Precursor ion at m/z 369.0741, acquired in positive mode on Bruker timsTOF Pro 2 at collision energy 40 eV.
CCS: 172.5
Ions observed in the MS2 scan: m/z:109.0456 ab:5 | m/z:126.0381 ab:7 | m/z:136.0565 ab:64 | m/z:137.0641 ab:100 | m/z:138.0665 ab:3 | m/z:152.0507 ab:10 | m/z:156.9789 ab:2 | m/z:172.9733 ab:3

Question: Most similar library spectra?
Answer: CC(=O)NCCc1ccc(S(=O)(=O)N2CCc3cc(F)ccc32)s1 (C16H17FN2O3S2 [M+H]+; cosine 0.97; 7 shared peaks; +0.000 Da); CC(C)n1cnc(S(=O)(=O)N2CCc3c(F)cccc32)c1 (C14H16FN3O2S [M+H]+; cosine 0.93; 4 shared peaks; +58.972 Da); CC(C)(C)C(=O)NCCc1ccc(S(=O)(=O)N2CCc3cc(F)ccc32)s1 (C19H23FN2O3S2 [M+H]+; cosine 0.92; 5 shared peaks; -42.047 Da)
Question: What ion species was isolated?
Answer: [M+H]+
Question: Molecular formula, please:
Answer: C16H17FN2O3S2
Question: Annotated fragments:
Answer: 136.0565 C8H7FN+; 109.0456 C7H6F+
Question: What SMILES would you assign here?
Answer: CC(=O)NCCc1ccc(S(=O)(=O)N2CCc3c(F)cccc32)s1
